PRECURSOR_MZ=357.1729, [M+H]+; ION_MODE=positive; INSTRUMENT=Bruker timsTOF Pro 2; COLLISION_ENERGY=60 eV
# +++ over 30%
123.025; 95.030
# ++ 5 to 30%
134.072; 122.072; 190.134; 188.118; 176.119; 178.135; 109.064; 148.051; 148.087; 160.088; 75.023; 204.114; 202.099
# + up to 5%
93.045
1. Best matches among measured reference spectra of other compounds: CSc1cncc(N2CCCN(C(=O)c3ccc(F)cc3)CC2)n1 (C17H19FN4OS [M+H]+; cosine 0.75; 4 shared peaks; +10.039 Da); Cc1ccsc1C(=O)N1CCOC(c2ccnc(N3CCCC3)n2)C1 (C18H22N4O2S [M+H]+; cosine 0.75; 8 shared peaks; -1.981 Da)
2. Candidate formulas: C19H21FN4O2 (+2.2 ppm), C15H26F2O7 (+2.7 ppm), C22H20N4O (+5.4 ppm), C12H26FN4O5P (+8.8 ppm); 63 CHNOPSFCl formulas within 10 ppm
3. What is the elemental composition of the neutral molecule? C19H21FN4O2
4. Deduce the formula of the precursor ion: C19H22FN4O2+
5. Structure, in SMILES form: C1CCCN(c2ccc(NC(=O)CNC(=O)c3ccc(F)cc3)cn2)C1
